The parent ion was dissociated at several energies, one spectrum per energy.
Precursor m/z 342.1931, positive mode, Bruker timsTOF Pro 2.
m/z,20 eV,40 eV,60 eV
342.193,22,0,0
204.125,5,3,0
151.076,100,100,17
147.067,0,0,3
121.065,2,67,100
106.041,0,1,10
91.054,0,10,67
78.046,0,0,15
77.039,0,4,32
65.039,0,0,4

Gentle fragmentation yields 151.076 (C9H11O2+) as the main ion, while stronger fragmentation makes 121.065 (C8H9O+) the main ion.
Q: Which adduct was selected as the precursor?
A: [M+H]+
Q: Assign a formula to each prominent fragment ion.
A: 151.076 C9H11O2+; 121.065 C8H9O+; 91.054 C7H7+; 78.046 C6H6+; 77.039 C6H5+
Q: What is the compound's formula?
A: C18H23N5O2
Q: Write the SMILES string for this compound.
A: n1c(C)nc2c(cnn2C)c1N(CC)Cc1ccc(OC)cc1OC
